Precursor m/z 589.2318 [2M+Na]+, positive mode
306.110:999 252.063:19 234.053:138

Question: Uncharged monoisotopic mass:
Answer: 283.1208
Question: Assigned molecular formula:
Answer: C17H17NO3
Question: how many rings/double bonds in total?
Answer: 10
Question: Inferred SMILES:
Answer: O=C(OCCC=C)c1cc(-c2ccccc2)c(C)[nH]c1=O
Question: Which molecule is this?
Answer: but-3-en-1-yl 6-methyl-2-oxo-5-phenyl-1,2-dihydropyridine-3-carboxylate
Question: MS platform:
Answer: Bruker timsTOF Pro 2
Question: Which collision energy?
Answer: stepped 20/40/60 eV
Question: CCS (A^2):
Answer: 264.8
